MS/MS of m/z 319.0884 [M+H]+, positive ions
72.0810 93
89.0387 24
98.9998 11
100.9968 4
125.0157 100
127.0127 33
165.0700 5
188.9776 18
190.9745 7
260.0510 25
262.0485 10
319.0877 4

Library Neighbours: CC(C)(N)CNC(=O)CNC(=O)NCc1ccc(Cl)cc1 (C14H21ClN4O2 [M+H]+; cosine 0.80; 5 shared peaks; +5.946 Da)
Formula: C13H19ClN2O3S
Precursor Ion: C13H20ClN2O3S+
Fragments: 260.0510 C11H15ClNO2S+; 188.9776 C7H6ClO2S+; 125.0157 C7H6Cl+; 89.0387 C7H5+; 72.0810 C4H10N+
Diagnostic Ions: 125.0157 = chlorobenzyl
Name: N-methyl-2-(N-propyl-4-chloro-2-methylbenzenesulfonamido)acetamide
Smiles: CCCN(CC(=O)NC)S(=O)(=O)c1ccc(Cl)cc1C
Instrument: Bruker timsTOF Pro 2
Collision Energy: 20/40/60 eV combined
Ccs: 169.2
